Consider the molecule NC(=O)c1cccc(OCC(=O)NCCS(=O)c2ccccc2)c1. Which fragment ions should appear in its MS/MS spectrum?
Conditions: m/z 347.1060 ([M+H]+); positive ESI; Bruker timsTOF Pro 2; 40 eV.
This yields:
[85.0521,0.33] C4H7NO+
[91.0541,0.03] C7H7+
[105.0341,0.04] C7H5O+
[107.0494,0.04] C7H7O+
[120.0578,0.05] C8H8O+
[121.0287,0.08] C7H5O2+
[133.0287,0.16] C8H5O2+
[150.0546,0.05] C8H8NO2+
[160.0390,0.04] C9H6NO2+
[161.0237,1.00] C9H5O3+
[178.0498,0.07] C9H8NO3+
[204.0661,0.70] C11H10NO3+
